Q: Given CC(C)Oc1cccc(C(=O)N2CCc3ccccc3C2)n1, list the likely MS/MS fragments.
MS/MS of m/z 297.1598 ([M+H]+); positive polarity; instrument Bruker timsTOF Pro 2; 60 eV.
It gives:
peaks <- data.frame(mz = c(66.0347, 91.0548, 94.0293, 105.0702, 115.0548, 117.0701, 122.0240, 132.0815, 134.0968),
  intensity = c(15, 17, 100, 3, 30, 11, 3, 3, 4),
  annotation = c("C4H4N+", "C7H7+", "C5H4NO+", "C8H9+", "C9H7+", "C9H9+", "C6H4NO2+", "C9H10N+", "C9H12N+"))
CCS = 175.6
